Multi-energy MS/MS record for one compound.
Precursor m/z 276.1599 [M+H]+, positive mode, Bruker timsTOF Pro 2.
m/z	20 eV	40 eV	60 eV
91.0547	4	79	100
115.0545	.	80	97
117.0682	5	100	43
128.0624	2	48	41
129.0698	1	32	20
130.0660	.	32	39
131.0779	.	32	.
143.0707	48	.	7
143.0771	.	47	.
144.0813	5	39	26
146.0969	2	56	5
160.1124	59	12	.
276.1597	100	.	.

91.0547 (C7H7+) becomes the base peak at high energy, while 276.1597 (C16H22NO3+) holds that role at low energy.
{"formula": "C16H21NO3", "smiles": "O=C(N1CCOC(C)(c2ccccc2)C1)C1(OC)CC1"}
